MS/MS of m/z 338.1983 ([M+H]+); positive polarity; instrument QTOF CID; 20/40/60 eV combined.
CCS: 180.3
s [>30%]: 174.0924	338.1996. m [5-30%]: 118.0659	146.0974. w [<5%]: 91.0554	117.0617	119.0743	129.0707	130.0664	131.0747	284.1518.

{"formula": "C19H23N5O", "smiles": "C1CC1CNc1cc(NCc2cccc(N3CCCC3=O)c2)ncn1"}
